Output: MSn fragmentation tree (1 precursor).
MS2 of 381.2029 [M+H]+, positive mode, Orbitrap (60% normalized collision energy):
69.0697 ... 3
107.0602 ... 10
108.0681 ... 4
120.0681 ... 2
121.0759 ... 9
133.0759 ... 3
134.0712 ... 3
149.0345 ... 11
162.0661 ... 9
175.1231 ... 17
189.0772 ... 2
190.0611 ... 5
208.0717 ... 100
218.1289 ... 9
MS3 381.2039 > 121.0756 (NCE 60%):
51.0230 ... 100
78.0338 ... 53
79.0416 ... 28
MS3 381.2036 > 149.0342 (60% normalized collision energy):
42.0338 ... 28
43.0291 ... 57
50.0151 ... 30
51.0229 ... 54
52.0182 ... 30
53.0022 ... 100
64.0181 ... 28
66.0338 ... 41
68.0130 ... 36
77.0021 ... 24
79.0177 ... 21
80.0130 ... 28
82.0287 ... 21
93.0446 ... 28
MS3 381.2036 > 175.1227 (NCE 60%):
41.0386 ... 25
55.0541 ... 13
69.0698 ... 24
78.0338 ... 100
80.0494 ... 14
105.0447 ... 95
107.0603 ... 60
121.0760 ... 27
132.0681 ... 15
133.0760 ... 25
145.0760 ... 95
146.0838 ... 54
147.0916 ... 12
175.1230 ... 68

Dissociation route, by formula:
C20H25N6O2+ -(C13H16N4O2)-> C7H9N2+
C20H25N6O2+ -(C9H10N4O2)-> C11H15N2+
- Formula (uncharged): C20H24N6O2
- Identify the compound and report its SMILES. Cn1cc(C(=O)NCC2CCN(c3ccncc3)CC2)c(=O)c2cnn(C)c21
